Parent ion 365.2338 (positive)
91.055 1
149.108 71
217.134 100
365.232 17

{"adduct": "[M+H]+", "candidate_formulas": "C22H28N4O (+0.6 ppm), C12H29FN10S (-4.4 ppm), C15H25FN10 (+4.8 ppm), C15H33N4O4P (+7.1 ppm), C17H34FN2O3P (-7.1 ppm); 29 CHNOPSFCl formulas within 10 ppm", "formula": "C22H28N4O", "groups": "tertiary amine, urea, benzene ring, pyridine, piperidine", "smiles": "O=C(NC1CCN(Cc2ccccc2)CC1)N(Cc1ccccn1)C1CC1", "name": "3-(1-benzylpiperidin-4-yl)-1-cyclopropyl-1-[(pyridin-2-yl)methyl]urea", "instrument": "Bruker timsTOF Pro 2", "collision_energy": "20 eV", "ccs": "186.4"}
